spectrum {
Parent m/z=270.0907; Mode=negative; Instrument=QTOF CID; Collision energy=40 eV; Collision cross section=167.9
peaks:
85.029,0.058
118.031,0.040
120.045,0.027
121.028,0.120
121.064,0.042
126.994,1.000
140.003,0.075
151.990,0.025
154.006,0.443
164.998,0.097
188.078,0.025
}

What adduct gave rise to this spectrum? [M-H]-. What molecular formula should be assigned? C13H18ClNO3. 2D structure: CC(C)(O)C(=O)NCc1ccc(OCC)c(Cl)c1.
